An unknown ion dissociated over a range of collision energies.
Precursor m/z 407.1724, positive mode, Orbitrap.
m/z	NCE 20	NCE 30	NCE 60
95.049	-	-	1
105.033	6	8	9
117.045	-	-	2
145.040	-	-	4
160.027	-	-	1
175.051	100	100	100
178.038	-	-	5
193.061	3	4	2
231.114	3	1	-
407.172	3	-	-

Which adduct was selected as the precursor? [M+H]+
Write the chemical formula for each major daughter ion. 175.051 C9H7N2O2+
So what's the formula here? C22H22N4O4
Inferred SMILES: COc1ccnc2[nH]cc(C(=O)C(=O)N3CCN(C(=O)c4ccccc4)CC3C)c12
